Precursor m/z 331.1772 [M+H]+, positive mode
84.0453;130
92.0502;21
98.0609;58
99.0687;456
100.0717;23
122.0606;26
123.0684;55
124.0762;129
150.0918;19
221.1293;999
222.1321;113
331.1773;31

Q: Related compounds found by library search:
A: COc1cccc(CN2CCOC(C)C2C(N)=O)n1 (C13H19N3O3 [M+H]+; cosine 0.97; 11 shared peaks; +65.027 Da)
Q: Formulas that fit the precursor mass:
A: C17H22N4O3 (+2.2 ppm), C13H28ClFN2O4 (-6.8 ppm), C10H19FN10O2 (+6.9 ppm); 39 CHNOPSFCl formulas within 10 ppm
Q: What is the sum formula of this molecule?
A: C17H22N4O3
Q: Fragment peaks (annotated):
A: 221.1293 C12H17N2O2+, 124.0762 C7H10NO+, 98.0609 C5H8NO+, 84.0453 C4H6NO+
Q: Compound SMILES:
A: COc1cccc(CN2CCOC(C)C2c2nc(C3CC3)no2)n1
Q: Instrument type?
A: Bruker timsTOF Pro 2
Q: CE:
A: 20/40/60 eV combined
Q: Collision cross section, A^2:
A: 174.3
